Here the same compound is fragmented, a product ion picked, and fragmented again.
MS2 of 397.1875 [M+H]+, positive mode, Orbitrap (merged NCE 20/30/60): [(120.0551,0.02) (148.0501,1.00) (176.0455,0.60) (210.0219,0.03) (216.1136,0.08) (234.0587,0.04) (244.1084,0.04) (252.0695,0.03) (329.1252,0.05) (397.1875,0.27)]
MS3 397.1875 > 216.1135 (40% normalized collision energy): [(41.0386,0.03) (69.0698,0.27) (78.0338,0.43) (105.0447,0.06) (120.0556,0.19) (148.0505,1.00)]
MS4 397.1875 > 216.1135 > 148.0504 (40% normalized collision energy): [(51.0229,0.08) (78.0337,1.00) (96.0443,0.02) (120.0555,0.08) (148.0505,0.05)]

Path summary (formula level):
C21H25N4O4+ -(C9H11NO3)-> C12H14N3O+ -(C5H8)-> C7H6N3O+
Q: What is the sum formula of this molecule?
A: C21H24N4O4
Q: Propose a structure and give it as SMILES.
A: COc1ccc(OC)c(NC(=O)Cn2c(=O)n(C3CCCC3)c3ncccc32)c1
Q: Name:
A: 2-{3-CYCLOPENTYL-2-OXO-1H,2H,3H-IMIDAZO[4,5-B]PYRIDIN-1-YL}-N-(2,5-DIMETHOXYPHENYL)ACETAMIDE
